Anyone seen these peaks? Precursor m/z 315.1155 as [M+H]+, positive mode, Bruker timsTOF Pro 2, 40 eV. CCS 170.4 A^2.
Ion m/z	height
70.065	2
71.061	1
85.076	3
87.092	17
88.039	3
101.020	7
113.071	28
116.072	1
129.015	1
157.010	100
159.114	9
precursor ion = C14H17F2N2O4+
fragments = 159.114 C7H15N2O2+, 157.010 C7H3F2O2+, 113.071 C5H9N2O+, 101.020 C5H3F2+, 87.092 C4H11N2+, 85.076 C4H9N2+
formula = C14H16F2N2O4
smiles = C1CN(C(=O)c2c(O)cc(F)cc2F)CCN1C(=O)OCC
name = ethyl 4-(2,4-difluoro-6-hydroxybenzoyl)piperazine-1-carboxylate
